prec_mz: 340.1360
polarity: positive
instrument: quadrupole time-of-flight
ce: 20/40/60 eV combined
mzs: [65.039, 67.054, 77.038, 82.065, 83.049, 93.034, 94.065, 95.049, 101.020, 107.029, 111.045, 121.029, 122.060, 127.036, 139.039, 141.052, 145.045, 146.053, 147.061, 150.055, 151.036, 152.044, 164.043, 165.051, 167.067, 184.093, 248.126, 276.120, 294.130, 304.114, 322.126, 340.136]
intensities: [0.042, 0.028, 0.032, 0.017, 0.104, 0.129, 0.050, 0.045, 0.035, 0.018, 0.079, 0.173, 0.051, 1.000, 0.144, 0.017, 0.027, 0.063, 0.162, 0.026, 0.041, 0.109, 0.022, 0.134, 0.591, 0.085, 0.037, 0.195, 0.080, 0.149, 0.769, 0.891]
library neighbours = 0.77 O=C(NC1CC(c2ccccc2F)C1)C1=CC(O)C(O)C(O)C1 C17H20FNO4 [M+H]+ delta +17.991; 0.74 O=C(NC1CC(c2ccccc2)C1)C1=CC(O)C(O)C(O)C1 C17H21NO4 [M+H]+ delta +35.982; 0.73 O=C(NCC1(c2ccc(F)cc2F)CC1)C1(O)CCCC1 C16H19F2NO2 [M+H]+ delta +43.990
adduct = [M+H]+
candidate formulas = C17H19F2NO4 (+1.5 ppm), C13H21N7S2 (-3.7 ppm), C11H21F4NO6 (-5.2 ppm), C13H15F2N7O2 (+9.4 ppm), C9H20F3N3O7 (+10.0 ppm); 54 CHNOPSFCl formulas within 10 ppm
formula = C17H19F2NO4
fragments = 322.126 C17H18F2NO3+, 304.114 C17H16F2NO2+, 276.120 C16H16F2NO+, 167.067 C10H9F2+, 147.061 C10H8F+, 139.039 C7H7O3+, 127.036 C7H5F2+, 121.029 C7H5O2+
smiles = O=C(C1=CC(O)C(O)C(O)C1)N1CC(Cc2ccc(F)c(F)c2)C1
